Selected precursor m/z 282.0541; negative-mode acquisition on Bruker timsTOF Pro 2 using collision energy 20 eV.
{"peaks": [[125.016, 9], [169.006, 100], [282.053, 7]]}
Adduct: [M-H]-
Neutral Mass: 283.0611
Formula: C13H14ClNO4
Fragments: 125.016 C7H6Cl-
Smiles: Cc1ccc(C(=O)N2CCOCC2C(=O)O)cc1Cl
